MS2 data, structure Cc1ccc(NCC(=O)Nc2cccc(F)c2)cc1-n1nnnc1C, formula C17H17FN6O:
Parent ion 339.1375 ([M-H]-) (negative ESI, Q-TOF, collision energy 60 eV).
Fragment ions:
90.034 (12%)
110.041 (100%)
130.054 (6%)
144.070 (9%)
145.077 (7%)
155.047 (5%)
156.057 (13%)
158.071 (62%)
170.072 (9%)
172.089 (5%)
197.028 (3%)
Collision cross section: 187.3
